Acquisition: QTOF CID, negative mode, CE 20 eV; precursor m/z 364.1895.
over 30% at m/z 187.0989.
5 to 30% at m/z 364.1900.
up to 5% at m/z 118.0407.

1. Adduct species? [M-H]-
2. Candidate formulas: C19H23N7O (+1.0 ppm), C11H27F4N7S (-4.7 ppm), C21H32ClNS (+6.5 ppm), C10H26F3N7O4 (-8.4 ppm), C16H33ClN3O2P (-8.5 ppm); 44 CHNOPSFCl formulas within 10 ppm
3. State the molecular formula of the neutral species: C19H23N7O
4. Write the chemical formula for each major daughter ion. 187.0989 C10H11N4-
5. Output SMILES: CC(C1CC1)n1cc(NC(=O)N2CCN(c3ccc(C#N)cn3)CC2)cn1
